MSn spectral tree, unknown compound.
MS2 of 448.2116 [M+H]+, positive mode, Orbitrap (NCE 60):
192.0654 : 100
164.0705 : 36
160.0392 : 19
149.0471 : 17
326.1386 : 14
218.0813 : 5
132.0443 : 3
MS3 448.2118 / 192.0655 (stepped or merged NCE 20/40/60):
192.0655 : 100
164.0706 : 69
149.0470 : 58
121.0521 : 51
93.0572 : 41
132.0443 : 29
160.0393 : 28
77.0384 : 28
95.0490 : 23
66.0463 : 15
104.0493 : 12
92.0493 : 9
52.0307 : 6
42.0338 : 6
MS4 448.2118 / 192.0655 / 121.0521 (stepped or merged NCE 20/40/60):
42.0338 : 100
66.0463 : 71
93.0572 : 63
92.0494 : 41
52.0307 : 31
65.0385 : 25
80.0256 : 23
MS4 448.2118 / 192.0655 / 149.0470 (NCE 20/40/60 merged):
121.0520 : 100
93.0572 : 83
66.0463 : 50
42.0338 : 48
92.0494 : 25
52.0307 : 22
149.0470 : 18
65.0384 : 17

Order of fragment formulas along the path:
C27H30NO5+, minus C17H20O2 gives C10H10NO3+, minus C3H3O2 gives C7H7NO+
C27H30NO5+, minus C17H20O2 gives C10H10NO3+, minus C2H3O gives C8H7NO2+
Question: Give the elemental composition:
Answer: C27H29NO5
Question: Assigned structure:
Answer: CCOc1ccc(C2C(C(=O)OC)=C(C)NC3=C2C(=O)CC(c2ccc(OC)cc2)C3)cc1
Question: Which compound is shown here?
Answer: methyl 4-(4-ethoxyphenyl)-7-(4-methoxyphenyl)-2-methyl-5-oxo-1,4,5,6,7,8-hexahydroquinoline-3-carboxylate
